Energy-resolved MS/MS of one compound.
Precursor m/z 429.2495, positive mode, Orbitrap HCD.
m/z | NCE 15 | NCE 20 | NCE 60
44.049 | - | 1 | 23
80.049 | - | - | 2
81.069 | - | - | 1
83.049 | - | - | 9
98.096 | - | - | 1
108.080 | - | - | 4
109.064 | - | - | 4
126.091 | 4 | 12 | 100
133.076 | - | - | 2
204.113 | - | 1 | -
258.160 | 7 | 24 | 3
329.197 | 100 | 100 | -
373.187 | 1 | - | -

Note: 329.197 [C18H25N4O2+] is the top peak at low CE, replaced by 126.091 [C7H12NO+] once the energy is high.
Question: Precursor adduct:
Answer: [M+H]+
Question: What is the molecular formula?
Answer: C23H32N4O4
Question: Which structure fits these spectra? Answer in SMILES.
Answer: Cc1ccccc1-c1noc(CC2CCCN(C(=O)C(C)NC(=O)OC(C)(C)C)C2)n1
